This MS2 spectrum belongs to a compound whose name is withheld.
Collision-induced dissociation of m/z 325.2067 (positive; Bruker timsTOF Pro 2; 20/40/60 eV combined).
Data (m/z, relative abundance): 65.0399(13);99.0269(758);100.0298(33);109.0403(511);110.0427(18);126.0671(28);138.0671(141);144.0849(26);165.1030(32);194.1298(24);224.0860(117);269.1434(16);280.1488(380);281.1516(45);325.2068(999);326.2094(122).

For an [M+H]+ ion, the uncharged species has mass 325.2067 - 1.0073 = 324.1994 Da.
Candidate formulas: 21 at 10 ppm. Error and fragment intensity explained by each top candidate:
C14H33N2O2PS -1.9 ppm, 67%
C16H28N4OS +3.2 ppm, 92%
C9H25FN10S +8.0 ppm, 70%
The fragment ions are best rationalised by C16H28N4OS (delta +3.2 ppm, RDBE 5).
Explaining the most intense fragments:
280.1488 C14H22N3OS+, loss of dimethylamine or ethylamine (C2H7N)
224.0860 C10H14N3OS+, loss of C6H15N
165.1030 C9H13N2O+, loss of C7H16N2S
138.0671 C6H8N3O+, loss of C10H21NS
109.0403 C5H5N2O+, loss of C11H24N2S
99.0269 C5H7S+, loss of C11H22N4O
Parts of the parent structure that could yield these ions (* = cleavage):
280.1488 *C1(CNC(=O)c2cc(C)n(C(C)(C)C)n2)CCSC1
224.0860 *n1nc(C(=O)NCC2(*)CCSC2)cc1C
165.1030 *C(=O)c1cc(C)n(C(C)(C)C)n1
138.0671 *CNC(=O)c1cc(C)n(*)n1
The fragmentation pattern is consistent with Cc1cc(C(=O)NCC2(N(C)C)CCSC2)nn1C(C)(C)C, formula C16H28N4OS.
Can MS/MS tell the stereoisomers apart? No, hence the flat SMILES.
